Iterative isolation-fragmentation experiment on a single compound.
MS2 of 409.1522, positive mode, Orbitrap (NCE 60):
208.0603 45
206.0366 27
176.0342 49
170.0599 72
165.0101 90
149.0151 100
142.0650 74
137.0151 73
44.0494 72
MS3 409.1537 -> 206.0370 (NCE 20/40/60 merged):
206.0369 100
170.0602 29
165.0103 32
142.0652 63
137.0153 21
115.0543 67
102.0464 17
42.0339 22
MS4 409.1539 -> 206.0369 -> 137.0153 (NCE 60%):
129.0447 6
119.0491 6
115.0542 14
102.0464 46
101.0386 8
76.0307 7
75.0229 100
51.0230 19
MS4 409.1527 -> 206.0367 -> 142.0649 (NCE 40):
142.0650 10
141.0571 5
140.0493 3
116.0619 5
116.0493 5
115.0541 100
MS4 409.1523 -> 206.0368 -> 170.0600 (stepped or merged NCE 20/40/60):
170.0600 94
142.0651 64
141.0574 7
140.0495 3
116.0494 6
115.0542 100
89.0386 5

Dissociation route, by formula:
C20H26ClN2O5+ -(C9H17NO4)-> C11H9ClNO+ -(CHClO)-> C10H8N+
C20H26ClN2O5+ -(C9H17NO4)-> C11H9ClNO+ -(ClH)-> C11H8NO+
{"adduct": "[M+H]+", "formula": "C20H25ClN2O5", "smiles": "CCOC(=O)C1=C(COCCN)NC(C)=C(C(=O)OC)C1c1ccccc1Cl", "name": "Levamlodipine"}
